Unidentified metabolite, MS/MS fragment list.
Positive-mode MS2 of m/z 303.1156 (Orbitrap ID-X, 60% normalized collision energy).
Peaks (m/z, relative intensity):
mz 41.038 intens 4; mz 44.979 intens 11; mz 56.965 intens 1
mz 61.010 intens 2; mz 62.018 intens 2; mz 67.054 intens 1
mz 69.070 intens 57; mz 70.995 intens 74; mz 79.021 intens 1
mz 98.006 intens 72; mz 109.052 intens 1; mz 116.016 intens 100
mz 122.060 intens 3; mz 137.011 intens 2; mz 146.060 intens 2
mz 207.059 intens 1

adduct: [M+H]+
neutral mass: 302.1089
precursor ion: C16H19N2O2S+
fragments: 116.016 C4H6NOS+; 98.006 C4H4NS+; 69.070 C5H9+
formula: C16H18N2O2S
rdbe: 9
groups: amide; benzene ring; thiazole
smiles: O=C(Nc1cccc(OCc2cscn2)c1)C1CCCC1
